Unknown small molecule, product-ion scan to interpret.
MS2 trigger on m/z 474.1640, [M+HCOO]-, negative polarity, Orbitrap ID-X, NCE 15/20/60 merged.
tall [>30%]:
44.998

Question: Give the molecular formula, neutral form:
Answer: C23H22F3N3O2
Question: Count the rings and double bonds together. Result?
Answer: 13
Question: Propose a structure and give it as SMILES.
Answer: O=C(c1ccc(-n2ccc(C(F)(F)F)n2)cc1)N1CCC(C(O)c2ccccc2)CC1
